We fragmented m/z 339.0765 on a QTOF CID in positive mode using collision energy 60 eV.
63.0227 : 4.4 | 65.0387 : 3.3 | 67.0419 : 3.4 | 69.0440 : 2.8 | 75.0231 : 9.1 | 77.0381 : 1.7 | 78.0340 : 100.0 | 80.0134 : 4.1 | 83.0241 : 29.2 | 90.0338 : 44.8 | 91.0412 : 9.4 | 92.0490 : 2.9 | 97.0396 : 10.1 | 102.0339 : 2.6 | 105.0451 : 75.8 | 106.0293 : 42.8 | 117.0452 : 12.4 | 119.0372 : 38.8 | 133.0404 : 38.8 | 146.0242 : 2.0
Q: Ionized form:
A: [M+H]+
Q: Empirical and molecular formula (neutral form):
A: C13H14N4O5S
Q: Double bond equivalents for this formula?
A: 9
Q: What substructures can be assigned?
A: sulfonamide, benzene ring
Q: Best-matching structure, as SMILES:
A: Cc1noc(Cn2c(=O)oc3cc(S(=O)(=O)N(C)C)ccc32)n1
